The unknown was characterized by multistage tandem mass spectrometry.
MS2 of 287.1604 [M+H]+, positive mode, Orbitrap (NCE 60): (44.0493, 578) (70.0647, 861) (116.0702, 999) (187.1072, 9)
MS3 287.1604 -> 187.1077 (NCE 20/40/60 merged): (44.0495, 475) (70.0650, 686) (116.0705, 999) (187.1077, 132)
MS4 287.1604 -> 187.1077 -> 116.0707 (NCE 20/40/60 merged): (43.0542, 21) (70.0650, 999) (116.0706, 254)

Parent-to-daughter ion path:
C13H23N2O5+ -(C5H8O2)-> C8H15N2O3+ -(C3H5NO)-> C5H10NO2+
1. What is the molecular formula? C13H22N2O5
2. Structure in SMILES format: CC(NC(=O)OC(C)(C)C)C(=O)N1CCCC1C(=O)O
3. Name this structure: Boc-ala-pro-oh
